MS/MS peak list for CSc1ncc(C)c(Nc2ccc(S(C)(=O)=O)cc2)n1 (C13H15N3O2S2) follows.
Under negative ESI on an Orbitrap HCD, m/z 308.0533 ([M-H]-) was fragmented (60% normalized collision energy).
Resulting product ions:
ABUNDANT: 229.067. LESS ABUNDANT: 57.975 / 106.041 / 171.056 / 214.044 / 218.039 / 232.054 / 246.033 / 292.021. LOW ABUNDANCE: 122.024 / 202.044 / 245.062.
